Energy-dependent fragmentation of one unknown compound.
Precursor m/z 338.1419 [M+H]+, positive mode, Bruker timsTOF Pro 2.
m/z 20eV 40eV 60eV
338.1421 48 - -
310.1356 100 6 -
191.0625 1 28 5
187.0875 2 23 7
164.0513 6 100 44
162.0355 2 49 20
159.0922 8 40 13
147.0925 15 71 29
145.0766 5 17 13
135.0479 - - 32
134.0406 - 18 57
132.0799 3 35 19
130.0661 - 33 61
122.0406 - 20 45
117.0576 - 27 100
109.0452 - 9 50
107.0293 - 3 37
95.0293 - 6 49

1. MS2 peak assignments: 159.0922 C10H11N2+; 145.0766 C9H9N2+; 132.0799 C9H10N+; 109.0452 C7H6F+; 95.0293 C6H4F+
2. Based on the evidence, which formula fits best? C18H16FN5O
3. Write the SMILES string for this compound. O=C(c1cn(-c2ccc(F)cc2)nn1)N1CCCC1c1ccccn1
